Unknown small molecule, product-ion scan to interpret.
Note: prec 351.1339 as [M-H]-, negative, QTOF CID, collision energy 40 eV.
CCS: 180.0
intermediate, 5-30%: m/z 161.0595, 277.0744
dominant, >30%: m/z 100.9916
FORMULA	C15H21ClN6O2
SMILES	CN1CCOC(CNC(=O)Cn2cc(Cl)cn2)C1c1ccnn1C
NAME	2-(4-chloro-1H-pyrazol-1-yl)-N-{[(2S,3S)-4-methyl-3-(1-methyl-1H-pyrazol-5-yl)morpholin-2-yl]methyl}acetamide
